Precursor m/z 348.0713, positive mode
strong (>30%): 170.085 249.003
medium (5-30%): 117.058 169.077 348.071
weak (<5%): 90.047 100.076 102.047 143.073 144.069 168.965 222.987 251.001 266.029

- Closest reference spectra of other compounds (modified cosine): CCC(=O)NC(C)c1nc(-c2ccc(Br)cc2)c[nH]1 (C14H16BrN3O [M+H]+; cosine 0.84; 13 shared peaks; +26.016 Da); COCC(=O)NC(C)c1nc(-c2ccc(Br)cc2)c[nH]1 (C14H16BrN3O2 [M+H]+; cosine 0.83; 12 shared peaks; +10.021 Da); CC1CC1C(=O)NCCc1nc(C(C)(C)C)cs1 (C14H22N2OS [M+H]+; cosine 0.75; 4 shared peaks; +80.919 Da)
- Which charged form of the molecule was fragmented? [M+H]+
- Neutral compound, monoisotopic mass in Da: 347.0633
- Top-ranked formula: C16H18BrN3O
- DBE: 9
- Molecular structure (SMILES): C=CCCC(=O)NC(C)c1nc(-c2ccc(Br)cc2)c[nH]1
- Instrument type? Bruker timsTOF Pro 2
- Which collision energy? stepped 20/40/60 eV
- Collision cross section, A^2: 179.7
